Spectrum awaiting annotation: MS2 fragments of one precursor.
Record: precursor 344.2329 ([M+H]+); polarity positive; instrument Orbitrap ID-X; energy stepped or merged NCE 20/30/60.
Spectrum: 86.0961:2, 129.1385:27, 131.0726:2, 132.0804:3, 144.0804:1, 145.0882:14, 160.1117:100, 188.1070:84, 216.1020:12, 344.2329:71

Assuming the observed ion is [M+H]+, M is 344.2329 - 1.0073 = 343.2256 Da.
Tolerance 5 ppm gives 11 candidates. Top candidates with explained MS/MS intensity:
C10H27F2N9O2 +0.1 ppm, 92%
C20H29N3O2 -1.0 ppm, 100%
C13H29N9S -3.0 ppm, 65%
The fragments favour C20H29N3O2 (-1.0 ppm; RDBE 8).
Assign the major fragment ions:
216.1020 C13H14NO2+, loss of C7H16N2
188.1070 C12H14NO+, loss of C8H16N2O
160.1117 C11H14N+, loss of C9H16N2O2
145.0882 C10H11N+, loss of C10H19N2O2
129.1385 C7H17N2+, loss of C13H13NO2
Fragment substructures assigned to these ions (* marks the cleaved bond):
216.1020 *C(=O)CN1C(=O)C(C)(C)c2cc(C)ccc21
188.1070 *CN1C(=O)C(C)(C)c2cc(C)ccc21
129.1385 *N1CCN(CCC)CC1
Confirmed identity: 3,3,5-TRIMETHYL-1-[2-OXO-2-(4-PROPYLPIPERAZIN-1-YL)ETHYL]-2,3-DIHYDRO-1H-INDOL-2-ONE, C20H29N3O2, CCCN1CCN(C(=O)CN2C(=O)C(C)(C)c3cc(C)ccc32)CC1
Into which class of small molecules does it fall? Organic acids and derivatives > Carboxylic acids and derivatives > Amino acids, peptides, and analogues
